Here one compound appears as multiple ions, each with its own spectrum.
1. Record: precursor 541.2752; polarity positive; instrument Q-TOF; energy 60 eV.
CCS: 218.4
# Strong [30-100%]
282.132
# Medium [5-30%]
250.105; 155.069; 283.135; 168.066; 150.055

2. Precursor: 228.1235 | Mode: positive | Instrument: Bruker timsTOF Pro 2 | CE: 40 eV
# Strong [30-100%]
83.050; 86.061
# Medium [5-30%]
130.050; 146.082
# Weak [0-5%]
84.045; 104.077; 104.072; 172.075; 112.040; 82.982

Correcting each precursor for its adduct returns 259.1430 from 541.2752 as [2M+Na]+, 259.1424 from 228.1235 as [M+H-CH3OH]+.
Neutral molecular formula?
C12H21NO5
Which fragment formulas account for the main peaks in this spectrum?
from the [M+H-CH3OH]+ precursor, 146.082 C6H12NO3+; 130.050 C5H8NO3+; 86.061 C4H8NO+; 83.050 C5H7O+
Structural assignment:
COC(C)(C)CC(=O)N1CCOCC1CC(=O)O
